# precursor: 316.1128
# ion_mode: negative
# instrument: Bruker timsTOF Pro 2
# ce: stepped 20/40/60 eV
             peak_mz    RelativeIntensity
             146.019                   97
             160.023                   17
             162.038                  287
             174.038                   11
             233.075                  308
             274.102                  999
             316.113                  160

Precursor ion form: [M-H]-
Give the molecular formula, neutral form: C16H19N3O2S
Substructure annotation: amide, benzene ring, thiazole
Connectivity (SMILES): CC(=O)N(C)CC(=O)NCc1cccc(-c2csc(C)n2)c1
Assigned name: N-{[3-(2-methyl-1,3-thiazol-4-yl)phenyl]methyl}-2-(N-methylacetamido)acetamide
